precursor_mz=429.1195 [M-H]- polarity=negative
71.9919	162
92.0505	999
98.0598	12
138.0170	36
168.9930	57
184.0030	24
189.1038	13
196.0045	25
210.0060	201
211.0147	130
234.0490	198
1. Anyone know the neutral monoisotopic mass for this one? 430.1275
2. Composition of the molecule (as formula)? C21H20F2N4O2S
3. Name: 2-[({[4-(3,4-difluorophenyl)-1,3-thiazol-2-yl]carbamoyl}methyl)amino]-2-methyl-N-phenylpropanamide
4. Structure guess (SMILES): CC(C)(NCC(=O)Nc1nc(-c2ccc(F)c(F)c2)cs1)C(=O)Nc1ccccc1
5. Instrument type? Bruker timsTOF Pro 2
6. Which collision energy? 60 eV
7. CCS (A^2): 200.2
